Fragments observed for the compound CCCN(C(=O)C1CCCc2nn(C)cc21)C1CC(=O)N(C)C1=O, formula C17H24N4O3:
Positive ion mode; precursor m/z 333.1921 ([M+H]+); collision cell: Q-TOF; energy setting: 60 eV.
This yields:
77.0400 [0.07] 93.0524 [0.19]
94.0662 [0.28] 107.0614 [0.10]
108.0757 [0.24] 120.0688 [0.12]
121.0768 [0.16] 135.0927 [1.00]
CCS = 181.9
